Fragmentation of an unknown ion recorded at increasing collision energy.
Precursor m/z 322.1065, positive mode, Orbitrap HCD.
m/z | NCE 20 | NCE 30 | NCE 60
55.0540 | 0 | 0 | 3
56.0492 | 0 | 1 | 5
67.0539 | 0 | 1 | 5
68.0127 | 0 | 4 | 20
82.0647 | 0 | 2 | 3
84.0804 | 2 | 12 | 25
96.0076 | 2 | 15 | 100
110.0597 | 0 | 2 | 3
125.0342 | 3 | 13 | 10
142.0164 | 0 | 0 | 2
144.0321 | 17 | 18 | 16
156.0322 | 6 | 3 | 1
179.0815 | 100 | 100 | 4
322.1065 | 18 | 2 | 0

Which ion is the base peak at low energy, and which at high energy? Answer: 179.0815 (C9H11N2O2+) and 96.0076 (C4H2NO2+), respectively.
Adduct	[M+H]+
Fragments	179.0815 C9H11N2O2+, 144.0321 C5H7ClN3+, 125.0342 C5H5N2O2+, 96.0076 C4H2NO2+, 84.0804 C5H10N+, 68.0127 C3H2NO+
Formula	C14H16ClN5O2
Smiles	CN(c1ncc(Cl)cn1)C1CCN(C(=O)c2ccno2)CC1
